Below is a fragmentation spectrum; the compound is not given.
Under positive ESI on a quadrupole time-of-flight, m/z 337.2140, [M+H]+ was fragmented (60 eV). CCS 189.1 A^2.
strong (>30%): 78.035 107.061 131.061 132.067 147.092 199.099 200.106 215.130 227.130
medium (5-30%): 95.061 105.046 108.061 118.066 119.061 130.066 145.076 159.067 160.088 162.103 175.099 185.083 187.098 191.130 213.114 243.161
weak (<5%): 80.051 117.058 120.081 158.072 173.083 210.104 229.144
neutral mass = 336.2062
precursor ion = C19H25N6+
fragments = 199.099 C11H11N4+, 147.092 C9H11N2+, 132.067 C8H8N2+, 107.061 C6H7N2+, 78.035 C5H4N+
formula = C19H24N6
rdbe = 11
groups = aniline nitrogen, pyridine, pyrrolidine, pyrazole
smiles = CC(C)(C)c1cc2c(NC3CCN(c4ccccn4)C3)nccn2n1
